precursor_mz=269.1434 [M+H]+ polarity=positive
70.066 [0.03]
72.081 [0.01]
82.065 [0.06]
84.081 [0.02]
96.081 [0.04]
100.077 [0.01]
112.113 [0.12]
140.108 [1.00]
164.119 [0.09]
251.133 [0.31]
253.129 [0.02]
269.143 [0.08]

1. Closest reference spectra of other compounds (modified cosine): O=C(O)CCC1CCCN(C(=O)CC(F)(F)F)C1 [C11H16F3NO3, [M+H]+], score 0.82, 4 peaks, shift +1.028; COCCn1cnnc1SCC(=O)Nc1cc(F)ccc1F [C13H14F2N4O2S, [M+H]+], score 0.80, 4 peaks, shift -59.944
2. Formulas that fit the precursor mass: C12H20N4OS (+1.3 ppm), C7H15F3N8 (-3.9 ppm), C11H24O5S (+6.3 ppm), C13H21N2O2P (+7.7 ppm); 17 CHNOPSFCl formulas within 10 ppm
3. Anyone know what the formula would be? C12H20N4OS
4. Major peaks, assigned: 251.133 C12H19N4S+, 140.108 C8H14NO+, 112.113 C7H14N+, 96.081 C6H10N+, 82.065 C5H8N+, 70.066 C4H8N+
5. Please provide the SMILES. CCc1nsc(NCC(C)N2CCCCC2=O)n1
6. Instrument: Bruker timsTOF Pro 2
7. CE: 20/40/60 eV combined
8. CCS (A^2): 160.9
